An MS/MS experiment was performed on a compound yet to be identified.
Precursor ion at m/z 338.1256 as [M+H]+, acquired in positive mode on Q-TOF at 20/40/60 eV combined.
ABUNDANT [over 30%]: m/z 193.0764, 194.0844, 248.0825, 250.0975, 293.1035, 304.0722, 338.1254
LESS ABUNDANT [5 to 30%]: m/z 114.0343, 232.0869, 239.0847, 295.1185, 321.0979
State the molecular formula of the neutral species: C17H15N5O3
Structural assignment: c1cc(C(=O)NC(C(N)=O)C(N)=O)ccc1-n1cnc2ccccc21
